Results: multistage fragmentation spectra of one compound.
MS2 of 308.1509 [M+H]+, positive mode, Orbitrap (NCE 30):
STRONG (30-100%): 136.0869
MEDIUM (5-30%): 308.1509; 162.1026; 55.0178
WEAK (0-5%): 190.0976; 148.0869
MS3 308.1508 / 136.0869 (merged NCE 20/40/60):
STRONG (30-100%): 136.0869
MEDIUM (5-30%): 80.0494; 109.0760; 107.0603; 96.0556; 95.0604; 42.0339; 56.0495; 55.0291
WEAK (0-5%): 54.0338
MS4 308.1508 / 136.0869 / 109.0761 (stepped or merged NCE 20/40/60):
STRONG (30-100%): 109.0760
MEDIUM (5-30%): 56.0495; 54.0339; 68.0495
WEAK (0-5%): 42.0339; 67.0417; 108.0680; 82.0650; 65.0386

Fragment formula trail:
C17H18N5O+, minus C10H8N2O gives C7H10N3+, minus CHN gives C6H9N2+
Q: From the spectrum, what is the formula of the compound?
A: C17H17N5O
Q: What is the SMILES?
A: Cc1cnc(C)c(N2CC(c3nc(-c4ccccc4)no3)C2)n1
